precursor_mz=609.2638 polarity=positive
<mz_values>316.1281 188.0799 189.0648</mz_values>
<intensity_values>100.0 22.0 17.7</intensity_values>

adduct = [2M+Na]+
formula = C14H19N3O4
precursor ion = C28H38N6NaO8+
rdbe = 7
smiles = Cn1nc(C(=O)NC2(CC(=O)O)CCOC2)cc1C1CC1
instrument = Bruker timsTOF Pro 2
collision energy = 60 eV
ccs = 246.5
